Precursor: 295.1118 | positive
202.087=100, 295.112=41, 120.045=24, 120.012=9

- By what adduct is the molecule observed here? [M+H]+
- Which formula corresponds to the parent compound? C14H18N2O3S
- Proposed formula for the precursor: C14H19N2O3S+
- Which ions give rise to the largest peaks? 202.087 C12H12NO2+; 120.045 C7H6NO+; 120.012 C3H6NO2S+
- Suggested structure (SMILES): CC1CC1C(=O)Nc1ccc(C(=O)N=S(C)(C)=O)cc1
- Instrument: Bruker timsTOF Pro 2
- Which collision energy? 20 eV
- Collision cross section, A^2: 176.6
